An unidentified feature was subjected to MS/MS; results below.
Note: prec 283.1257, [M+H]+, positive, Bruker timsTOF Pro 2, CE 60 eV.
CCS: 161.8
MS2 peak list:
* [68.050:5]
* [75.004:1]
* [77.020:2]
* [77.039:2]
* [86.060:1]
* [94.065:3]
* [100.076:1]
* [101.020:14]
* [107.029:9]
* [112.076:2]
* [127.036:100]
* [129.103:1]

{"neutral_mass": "282.1180", "formula": "C14H16F2N2O2", "smiles": "c1(F)cccc(CC(=O)N2CCOC3CNCC32)c1F", "name": "1-[(4aR,7aS)-octahydropyrrolo[3,4-b][1,4]oxazin-4-yl]-2-(2,3-difluorophenyl)ethan-1-one"}
